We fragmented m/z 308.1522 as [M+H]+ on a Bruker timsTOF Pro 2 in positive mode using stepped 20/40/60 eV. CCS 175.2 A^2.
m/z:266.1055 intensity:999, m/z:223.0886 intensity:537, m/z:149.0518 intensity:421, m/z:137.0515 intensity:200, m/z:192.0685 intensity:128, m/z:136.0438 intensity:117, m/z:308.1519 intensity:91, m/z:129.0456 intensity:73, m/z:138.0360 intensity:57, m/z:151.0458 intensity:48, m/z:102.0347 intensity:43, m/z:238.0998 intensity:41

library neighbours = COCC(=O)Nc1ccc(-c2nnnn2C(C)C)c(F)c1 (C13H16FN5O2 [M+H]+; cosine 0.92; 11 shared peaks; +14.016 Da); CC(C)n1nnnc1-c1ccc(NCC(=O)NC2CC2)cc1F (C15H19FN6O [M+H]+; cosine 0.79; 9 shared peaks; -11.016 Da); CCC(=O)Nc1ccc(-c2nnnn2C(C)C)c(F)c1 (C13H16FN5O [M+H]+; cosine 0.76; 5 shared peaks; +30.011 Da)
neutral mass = 307.1445
candidate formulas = C15H22N3O2P (-0.1 ppm), C14H18FN5O2 (+1.5 ppm), C9H21N7O3S (+7.4 ppm), C11H22FN5O2S (-9.4 ppm); 23 CHNOPSFCl formulas within 10 ppm
formula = C14H18FN5O2
groups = amide; benzene ring; aryl fluoride
smiles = CCOCC(=O)Nc1ccc(-c2nnnn2C(C)C)c(F)c1
name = 2-ethoxy-N-{3-fluoro-4-[1-(propan-2-yl)-1H-1,2,3,4-tetrazol-5-yl]phenyl}acetamide
